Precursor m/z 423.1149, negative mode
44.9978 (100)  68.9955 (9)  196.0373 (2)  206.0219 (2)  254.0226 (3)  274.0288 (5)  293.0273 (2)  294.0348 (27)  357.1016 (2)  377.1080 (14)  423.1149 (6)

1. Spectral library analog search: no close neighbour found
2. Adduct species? [M+HCOO]-
3. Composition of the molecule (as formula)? C17H16F6N2O
4. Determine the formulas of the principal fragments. 377.1080 C17H15F6N2O-, 68.9955 CF3-
5. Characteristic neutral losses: CH2O2 (formic acid from the adduct) to 377.1080
6. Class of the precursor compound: 4-quinolinemethanols
7. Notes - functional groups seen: alcohol; secondary amine; benzene ring; pyridine; piperidine; trifluoromethyl
8. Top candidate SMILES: OC(c1cc(C(F)(F)F)nc2c(C(F)(F)F)cccc12)C1CCCCN1
9. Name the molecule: mefloquine
10. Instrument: Orbitrap ID-X, MSn scans merged into one pseudo-MS2
11. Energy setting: NCE 15/20/40/60 merged
